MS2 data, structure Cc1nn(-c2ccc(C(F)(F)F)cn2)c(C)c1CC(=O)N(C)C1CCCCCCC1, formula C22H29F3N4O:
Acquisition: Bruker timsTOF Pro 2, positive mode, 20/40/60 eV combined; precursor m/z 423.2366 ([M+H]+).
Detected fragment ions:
strong (>30%): 423.238 [C22H30F3N4O+] 313.128 [C14H16F3N4O+] 254.090 [C12H11F3N3+]
medium (5-30%): 282.085 [C13H11F3N3O+] 237.064 [C12H8F3N2+] 213.064 69.070 [C5H9+]
weak (<5%): 227.079 146.022 [C6H3F3N+]
